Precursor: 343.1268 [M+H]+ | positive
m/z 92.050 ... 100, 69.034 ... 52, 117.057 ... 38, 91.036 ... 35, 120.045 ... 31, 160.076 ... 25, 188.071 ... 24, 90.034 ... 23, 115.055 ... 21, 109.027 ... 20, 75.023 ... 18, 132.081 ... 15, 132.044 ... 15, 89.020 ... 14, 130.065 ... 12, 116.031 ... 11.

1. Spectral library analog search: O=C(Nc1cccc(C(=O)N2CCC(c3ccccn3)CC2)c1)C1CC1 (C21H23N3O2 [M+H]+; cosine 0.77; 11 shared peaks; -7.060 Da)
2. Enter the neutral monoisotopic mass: 342.1191
3. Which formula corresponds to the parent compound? C16H17F3N2O3
4. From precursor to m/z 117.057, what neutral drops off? C8H11F3NO3
5. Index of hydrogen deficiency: 8
6. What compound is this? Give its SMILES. O=C(Nc1cccc(C(=O)N2CCC(O)(C(F)(F)F)C2)c1)C1CC1
7. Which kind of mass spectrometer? Bruker timsTOF Pro 2
8. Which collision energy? 60 eV
9. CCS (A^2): 178.0
